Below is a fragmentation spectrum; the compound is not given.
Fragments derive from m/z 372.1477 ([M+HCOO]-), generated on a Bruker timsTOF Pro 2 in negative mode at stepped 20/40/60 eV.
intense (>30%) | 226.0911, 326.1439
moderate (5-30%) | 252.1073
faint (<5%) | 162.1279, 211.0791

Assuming [M+HCOO]-, what neutral mass results? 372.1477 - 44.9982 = 327.1495 Da.
Mass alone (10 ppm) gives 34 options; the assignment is C16H25NO4S, error -2.8 ppm, RDBE 5.
Main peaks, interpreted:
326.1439 C16H24NO4S-, loss of formic acid from the adduct (CH2O2)
252.1073 C13H18NO2S-, loss of C4H8O4
226.0911 C11H16NO2S-, loss of C6H10O4
Fragment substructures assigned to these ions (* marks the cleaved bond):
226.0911 *NS(=O)(=O)c1cc(C(C)(C)C)ccc1C
We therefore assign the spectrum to Cc1ccc(C(C)(C)C)cc1S(=O)(=O)NC1CC(O)C(O)C1, a compound of formula C16H25NO4S.
